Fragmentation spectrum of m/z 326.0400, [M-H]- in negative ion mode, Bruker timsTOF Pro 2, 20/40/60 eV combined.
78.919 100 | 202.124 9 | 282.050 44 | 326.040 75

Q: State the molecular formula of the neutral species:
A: C14H18BrNO3
Q: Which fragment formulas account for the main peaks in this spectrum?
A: 282.050 C13H17BrNO-, 202.124 C13H16NO-, 78.919 Br-
Q: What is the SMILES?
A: Cc1cc(Br)cc(C(=O)NC(CC(C)C)C(=O)O)c1
